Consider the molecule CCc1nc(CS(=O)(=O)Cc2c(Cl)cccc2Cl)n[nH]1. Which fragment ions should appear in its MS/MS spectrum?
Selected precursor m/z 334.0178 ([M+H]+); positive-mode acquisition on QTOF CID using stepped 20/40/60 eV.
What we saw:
above 30% of base peak: 111.0793, 158.9769 [C7H5Cl2+]. 5-30%: 122.9999 [C7H4Cl+], 234.0796, 270.0562, 334.0183 [C12H14Cl2N3O2S+].
Collision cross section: 170.3
